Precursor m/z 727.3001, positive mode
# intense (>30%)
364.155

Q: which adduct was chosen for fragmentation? [2M+H]+. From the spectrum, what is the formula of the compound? C22H21NO4. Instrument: Bruker timsTOF Pro 2. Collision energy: 20 eV. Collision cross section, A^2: 272.7.
